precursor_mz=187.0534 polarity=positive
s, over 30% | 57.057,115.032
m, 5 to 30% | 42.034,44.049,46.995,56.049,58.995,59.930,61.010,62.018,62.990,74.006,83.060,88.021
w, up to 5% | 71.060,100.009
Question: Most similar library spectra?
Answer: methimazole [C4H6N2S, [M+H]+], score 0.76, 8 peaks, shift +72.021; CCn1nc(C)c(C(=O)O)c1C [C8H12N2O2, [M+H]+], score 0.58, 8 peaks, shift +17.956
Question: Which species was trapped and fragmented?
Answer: [M+H]+
Question: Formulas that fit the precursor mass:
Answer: C7H10N2O2S (-0.9 ppm), C5H12FO4P (+2.1 ppm), C5H4F2N6 (-2.3 ppm), C15H6 (-4.4 ppm), C4H8F2N2O4 (+4.9 ppm); 7 CHNOPSFCl formulas within 5 ppm
Question: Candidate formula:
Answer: C7H10N2O2S
Question: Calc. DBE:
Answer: 4
Question: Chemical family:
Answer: Azoles / Imidazoles
Question: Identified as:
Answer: Carbimazole
Question: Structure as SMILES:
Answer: CCOC(=O)n1ccn(C)c1=S
Question: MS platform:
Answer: Orbitrap ID-X
Question: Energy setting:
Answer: 60% (normalized)
